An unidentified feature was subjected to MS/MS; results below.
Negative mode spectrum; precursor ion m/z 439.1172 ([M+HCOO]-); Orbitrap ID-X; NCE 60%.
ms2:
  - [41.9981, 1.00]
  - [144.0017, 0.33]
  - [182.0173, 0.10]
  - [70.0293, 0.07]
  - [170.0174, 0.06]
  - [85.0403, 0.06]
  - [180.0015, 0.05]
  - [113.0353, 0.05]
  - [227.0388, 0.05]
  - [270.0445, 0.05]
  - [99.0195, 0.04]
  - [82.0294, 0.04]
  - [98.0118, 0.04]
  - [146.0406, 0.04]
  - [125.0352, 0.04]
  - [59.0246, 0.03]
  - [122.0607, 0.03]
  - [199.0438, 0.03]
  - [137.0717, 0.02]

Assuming [M+HCOO]-, subtracting the adduct gives 439.1172 - 44.9982 = 394.1190 Da for the neutral.
Elemental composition C18H20ClFN4O3 (-4.6 ppm, RDBE 10), picked from 86 formulas within 5 ppm.
Sub-formulas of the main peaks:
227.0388 C10H9ClFN2O-, loss of C9H12N2O4
182.0173 C9H6ClFN-, loss of C10H15N3O5
180.0015 C9H4ClFN-, loss of C10H17N3O5
170.0174 C8H6ClFN-, loss of C11H15N3O5
144.0017 C6H4ClFN-, loss of C13H17N3O5
113.0353 C4H5N2O2-, loss of C15H16ClFN2O3
85.0403 C3H5N2O-, loss of C16H16ClFN2O4
70.0293 C3H4NO-, loss of C16H17ClFN3O4
41.9981 CNO-, loss of C18H21ClFN3O4; cyanate
Annotated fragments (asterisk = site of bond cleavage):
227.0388 *NC1CCN(c2ccc(F)c(Cl)c2)C1=O
170.0174 *CCN(*)c1ccc(F)c(Cl)c1
144.0017 *N(*)c1ccc(F)c(Cl)c1
The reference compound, O=C(NC1CC(=O)N(C2CC2)C1)NC1CCN(c2ccc(F)c(Cl)c2)C1=O, has the formula C18H20ClFN4O3.
